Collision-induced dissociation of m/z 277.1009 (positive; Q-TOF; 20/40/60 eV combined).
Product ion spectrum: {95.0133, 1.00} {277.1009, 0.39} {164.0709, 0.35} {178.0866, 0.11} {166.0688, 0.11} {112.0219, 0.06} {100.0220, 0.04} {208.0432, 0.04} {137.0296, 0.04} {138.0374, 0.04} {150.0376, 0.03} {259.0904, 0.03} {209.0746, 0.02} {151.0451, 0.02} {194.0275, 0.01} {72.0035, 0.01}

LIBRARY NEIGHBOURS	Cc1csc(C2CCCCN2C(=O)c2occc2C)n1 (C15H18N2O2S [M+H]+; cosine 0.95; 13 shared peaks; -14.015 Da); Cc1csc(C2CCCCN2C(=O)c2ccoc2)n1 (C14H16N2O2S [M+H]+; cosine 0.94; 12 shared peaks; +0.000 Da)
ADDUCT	[M+H]+
NEUTRAL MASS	276.0932
FORMULA	C14H16N2O2S
FRAGMENTS	178.0866 C10H12NO2+, 166.0688 C9H12NS+, 164.0709 C9H10NO2+, 138.0374 C7H8NS+, 137.0296 C7H7NS+, 112.0219 C5H6NS+, 100.0220 C4H6NS+, 95.0133 C5H3O2+
SMILES	Cc1csc(C2CCCCN2C(=O)c2ccco2)n1
